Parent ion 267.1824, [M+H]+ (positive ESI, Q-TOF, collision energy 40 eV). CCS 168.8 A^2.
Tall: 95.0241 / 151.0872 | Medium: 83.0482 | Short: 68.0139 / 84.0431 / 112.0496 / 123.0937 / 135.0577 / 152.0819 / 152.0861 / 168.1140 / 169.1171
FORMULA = C13H22N4O2
FRAGMENTS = 95.0241 C4H3N2O+
SMILES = CC(C)Cn1cc(C(=O)NC(C)(C)CC(N)=O)cn1
